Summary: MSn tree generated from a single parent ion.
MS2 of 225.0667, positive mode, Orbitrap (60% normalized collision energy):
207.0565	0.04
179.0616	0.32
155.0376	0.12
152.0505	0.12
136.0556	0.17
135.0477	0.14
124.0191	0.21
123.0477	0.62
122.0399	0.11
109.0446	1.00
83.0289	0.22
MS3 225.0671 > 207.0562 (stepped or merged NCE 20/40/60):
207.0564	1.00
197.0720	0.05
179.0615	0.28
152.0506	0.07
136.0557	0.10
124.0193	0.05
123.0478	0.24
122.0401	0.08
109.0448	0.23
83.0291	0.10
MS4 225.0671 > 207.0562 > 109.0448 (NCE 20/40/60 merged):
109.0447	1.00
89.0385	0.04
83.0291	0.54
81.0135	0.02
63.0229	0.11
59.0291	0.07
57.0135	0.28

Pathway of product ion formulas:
C10H10FN2O3+ -(H2O)-> C10H8FN2O2+
1. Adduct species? [M+H]+
2. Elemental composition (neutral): C10H9FN2O3
3. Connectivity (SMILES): O=C(O)c1cc(N2CCNC2=O)ccc1F
